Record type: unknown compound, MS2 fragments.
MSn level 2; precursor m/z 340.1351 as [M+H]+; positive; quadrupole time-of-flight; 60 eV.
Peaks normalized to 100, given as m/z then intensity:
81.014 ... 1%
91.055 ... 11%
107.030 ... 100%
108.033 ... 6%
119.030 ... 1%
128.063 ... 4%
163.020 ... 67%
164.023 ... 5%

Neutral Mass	339.1271
Precursor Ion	C20H19FNO3+
Fragments	163.020 C9H4FO2+; 107.030 C7H4F+
Formula	C20H18FNO3
Rdbe	12
Groups	amide, alcohol, benzene ring, pyrrolidine, furan, aryl fluoride
Smiles	O=C(c1cc2cc(F)ccc2o1)N1CC(O)C(Cc2ccccc2)C1
